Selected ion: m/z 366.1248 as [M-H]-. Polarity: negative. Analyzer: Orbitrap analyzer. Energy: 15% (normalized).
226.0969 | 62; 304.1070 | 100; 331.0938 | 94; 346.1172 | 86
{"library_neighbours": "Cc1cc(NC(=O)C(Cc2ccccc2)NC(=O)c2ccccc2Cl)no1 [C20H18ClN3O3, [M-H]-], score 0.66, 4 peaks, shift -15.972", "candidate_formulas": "C16H17N9S (-1.9 ppm), C20H18FN3O3 (-3.1 ppm), C16H14FN9O (+4.2 ppm); 46 CHNOPSFCl formulas within 5 ppm", "formula": "C20H18FN3O3", "fragments": "346.1172 C20H16N3O3-, 331.0938 C19H13N3O3-, 304.1070 C18H14N3O2-, 226.0969 C13H12N3O-", "smiles": "Cc1cc(NC(=O)C(Cc2ccccc2)NC(=O)c2ccccc2F)no1"}
